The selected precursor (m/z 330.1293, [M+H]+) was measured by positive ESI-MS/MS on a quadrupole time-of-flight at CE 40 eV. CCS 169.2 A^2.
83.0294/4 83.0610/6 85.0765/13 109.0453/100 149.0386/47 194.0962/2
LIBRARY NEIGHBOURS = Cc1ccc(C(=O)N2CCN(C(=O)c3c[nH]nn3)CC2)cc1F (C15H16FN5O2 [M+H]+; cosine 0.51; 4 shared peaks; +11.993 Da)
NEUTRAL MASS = 329.1209
FORMULA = C14H20FN3O3S
FRAGMENTS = 109.0453 C7H6F+; 85.0765 C4H9N2+; 83.0610 C4H7N2+
NAME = 4-[2-(2-fluorophenyl)acetyl]-N,N-dimethylpiperazine-1-sulfonamide
SMILES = CN(C)S(=O)(=O)N1CCN(C(=O)Cc2ccccc2F)CC1
